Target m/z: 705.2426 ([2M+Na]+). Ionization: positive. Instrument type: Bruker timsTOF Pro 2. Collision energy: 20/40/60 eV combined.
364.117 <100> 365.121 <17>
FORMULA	C19H19NO5
